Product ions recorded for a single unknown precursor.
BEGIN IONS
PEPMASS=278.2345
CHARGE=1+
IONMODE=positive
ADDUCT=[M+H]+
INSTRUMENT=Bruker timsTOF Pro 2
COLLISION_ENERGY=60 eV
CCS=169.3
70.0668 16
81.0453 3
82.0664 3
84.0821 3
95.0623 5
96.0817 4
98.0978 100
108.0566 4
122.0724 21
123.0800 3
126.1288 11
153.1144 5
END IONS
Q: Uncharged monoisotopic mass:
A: 277.2266
Q: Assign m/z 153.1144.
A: C7H13N4+
Q: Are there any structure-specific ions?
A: 84.0821 = tetrahydropyridinium (piperidine type)
Q: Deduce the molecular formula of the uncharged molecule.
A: C15H27N5
Q: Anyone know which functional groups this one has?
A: tertiary amine, aniline nitrogen, piperidine, pyrimidine
Q: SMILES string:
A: CN(C)c1nccc(N(C)CCC2CCCCN2C)n1
